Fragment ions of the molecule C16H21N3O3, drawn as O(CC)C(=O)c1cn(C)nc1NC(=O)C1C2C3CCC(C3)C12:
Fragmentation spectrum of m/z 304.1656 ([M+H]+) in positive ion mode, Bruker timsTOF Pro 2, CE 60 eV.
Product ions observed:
79.054 Th, 1.00 "C6H7+"; 77.039 Th, 0.50 "C6H5+"; 91.055 Th, 0.31 "C7H7+"; 124.052 Th, 0.14 "C5H6N3O+"; 105.071 Th, 0.07 "C8H9+"; 115.055 Th, 0.07 "C9H7+"; 117.071 Th, 0.05 "C9H9+"; 107.086 Th, 0.05 "C8H11+"
